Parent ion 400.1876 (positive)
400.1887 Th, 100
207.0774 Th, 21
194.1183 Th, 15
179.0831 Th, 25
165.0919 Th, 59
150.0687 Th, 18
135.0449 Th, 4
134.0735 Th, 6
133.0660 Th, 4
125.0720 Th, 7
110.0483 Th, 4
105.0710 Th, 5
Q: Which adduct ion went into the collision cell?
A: [M+H]+
Q: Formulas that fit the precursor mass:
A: C21H25N3O5 (+2.3 ppm), C13H28Cl2FN9 (-6.4 ppm), C11H29N9O3S2 (-7.9 ppm), C16H28ClF6NO (+9.9 ppm); 93 CHNOPSFCl formulas within 10 ppm
Q: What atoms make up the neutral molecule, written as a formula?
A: C21H25N3O5
Q: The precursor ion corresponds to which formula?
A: C21H26N3O5+
Q: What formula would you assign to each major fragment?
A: 207.0774 C10H11N2O3+; 194.1183 C11H16NO2+; 179.0831 C9H11N2O2+; 165.0919 C10H13O2+; 125.0720 C6H9N2O+
Q: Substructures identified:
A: amide; lactam; methoxy; benzene ring; pyridine
Q: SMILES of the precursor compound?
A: COc1ccc(NC(=O)C2CC(=O)N(CCc3ccc(OC)c(OC)c3)C2)cn1
Q: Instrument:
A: Bruker timsTOF Pro 2
Q: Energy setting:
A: 20/40/60 eV combined
Q: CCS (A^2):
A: 186.8
